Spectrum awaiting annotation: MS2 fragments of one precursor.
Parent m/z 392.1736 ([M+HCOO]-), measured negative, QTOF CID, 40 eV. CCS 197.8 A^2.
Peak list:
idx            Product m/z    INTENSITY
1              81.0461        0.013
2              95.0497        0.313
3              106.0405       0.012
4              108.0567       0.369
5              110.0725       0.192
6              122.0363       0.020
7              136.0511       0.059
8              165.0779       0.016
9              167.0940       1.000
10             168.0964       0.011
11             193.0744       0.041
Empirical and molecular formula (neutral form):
C17H22FN5O2
Anyone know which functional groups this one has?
amide; urea; benzene ring; pyrazole; aryl fluoride
Any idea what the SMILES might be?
CNC(=O)Cn1nc(NC(=O)NC(C)c2ccc(F)cc2C)cc1C
